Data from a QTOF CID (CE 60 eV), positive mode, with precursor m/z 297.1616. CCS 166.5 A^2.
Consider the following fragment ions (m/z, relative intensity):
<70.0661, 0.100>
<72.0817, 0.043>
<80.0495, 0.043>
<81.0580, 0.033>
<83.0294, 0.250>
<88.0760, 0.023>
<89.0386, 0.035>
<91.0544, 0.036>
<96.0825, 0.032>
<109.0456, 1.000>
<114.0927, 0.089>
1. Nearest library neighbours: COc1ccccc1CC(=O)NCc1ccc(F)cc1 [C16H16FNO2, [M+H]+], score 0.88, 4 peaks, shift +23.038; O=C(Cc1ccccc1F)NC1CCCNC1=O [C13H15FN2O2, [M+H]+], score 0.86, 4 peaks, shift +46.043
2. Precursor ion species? [M+H]+
3. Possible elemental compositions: C8H21FN8OS (+0.1 ppm), C15H21FN2O3 (+2.4 ppm), C14H26ClFO3 (-3.8 ppm), C23H20 (-7.4 ppm); 25 CHNOPSFCl formulas within 10 ppm
4. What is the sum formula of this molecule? C15H21FN2O3
5. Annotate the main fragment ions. 114.0927 C6H12NO+, 109.0456 C7H6F+, 91.0544 C7H7+, 89.0386 C7H5+, 81.0580 C5H7N+, 80.0495 C5H6N+, 72.0817 C4H10N+, 70.0661 C4H8N+
6. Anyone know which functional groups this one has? methoxy; urea; benzene ring; morpholine; aryl fluoride
7. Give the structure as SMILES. N1(C(=O)NCc2cccc(F)c2)CC(C)OC(COC)C1
